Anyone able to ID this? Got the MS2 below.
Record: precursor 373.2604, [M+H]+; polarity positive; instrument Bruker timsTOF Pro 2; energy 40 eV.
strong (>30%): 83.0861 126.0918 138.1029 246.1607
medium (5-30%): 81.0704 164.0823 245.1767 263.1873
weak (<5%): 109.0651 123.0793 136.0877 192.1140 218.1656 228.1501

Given [M+H]+, one obtains M = 373.2604 - 1.0073 = 372.2531 Da.
Filtering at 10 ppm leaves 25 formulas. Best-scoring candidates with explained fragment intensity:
C21H32N4O2 +1.6 ppm, 100%
C19H37N2O3P -2.8 ppm, 100%
C20H37ClN2O2 -3.3 ppm, 100%
C17H28N10 +8.8 ppm, 100%
Tied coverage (C21H32N4O2 / C17H28N10). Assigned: C21H32N4O2 | +1.6 ppm | RDBE 8
Breaking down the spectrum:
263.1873 C14H23N4O+, loss of C7H10O
246.1607 C14H20N3O+, loss of C7H13NO
245.1767 C14H21N4+, loss of C7H12O2
228.1501 C14H18N3+, loss of C7H15NO2
164.0823 C8H10N3O+, loss of C13H23NO
138.1029 C7H12N3+, loss of C14H21NO2
126.0918 C7H12NO+, loss of C14H21N3O
83.0861 C6H11+, loss of C15H22N4O2
81.0704 C6H9+, loss of C15H24N4O2
Matched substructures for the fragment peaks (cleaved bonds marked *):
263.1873 *NC1CCC(C(=O)Nc2cnc(C(C)C)nc2)CC1
246.1607 *C1CCC(C(=O)Nc2cnc(C(C)C)nc2)CC1
164.0823 *C(=O)Nc1cnc(C(C)C)nc1
138.1029 *Nc1cnc(C(C)C)nc1
Record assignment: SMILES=CC(C)c1ncc(NC(=O)C2CCC(NC(=O)CC3CCCC3)CC2)cn1; formula=C21H32N4O2
